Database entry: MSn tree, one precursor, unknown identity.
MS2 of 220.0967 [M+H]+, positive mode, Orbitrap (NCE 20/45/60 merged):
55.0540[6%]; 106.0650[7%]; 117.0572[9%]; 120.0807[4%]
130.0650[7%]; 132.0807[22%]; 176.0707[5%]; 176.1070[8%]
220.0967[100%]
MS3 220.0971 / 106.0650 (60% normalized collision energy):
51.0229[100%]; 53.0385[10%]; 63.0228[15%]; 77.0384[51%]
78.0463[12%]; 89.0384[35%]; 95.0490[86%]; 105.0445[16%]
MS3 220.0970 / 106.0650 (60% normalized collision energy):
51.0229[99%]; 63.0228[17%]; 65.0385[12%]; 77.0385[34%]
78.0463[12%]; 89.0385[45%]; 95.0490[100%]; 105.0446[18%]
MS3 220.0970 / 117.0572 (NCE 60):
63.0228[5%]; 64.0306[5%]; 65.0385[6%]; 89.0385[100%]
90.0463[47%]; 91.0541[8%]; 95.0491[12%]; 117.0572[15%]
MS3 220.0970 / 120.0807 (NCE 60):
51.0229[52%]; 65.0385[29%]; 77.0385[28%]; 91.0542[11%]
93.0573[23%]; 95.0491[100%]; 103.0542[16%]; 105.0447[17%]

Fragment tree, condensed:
C12H14NO3+, minus C5H6O3 gives C7H8N+
C12H14NO3+, minus C5H6O3 gives C7H8N+
C12H14NO3+, minus C4H7O3 gives C8H7N+
C12H14NO3+, minus C4H4O3 gives C8H10N+
What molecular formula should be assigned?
C12H13NO3
SMILES:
O=C(O)c1ccc(N2CCCCC2=O)cc1
Exam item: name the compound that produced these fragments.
4-(2-oxopiperidin-1-yl)benzoic acid
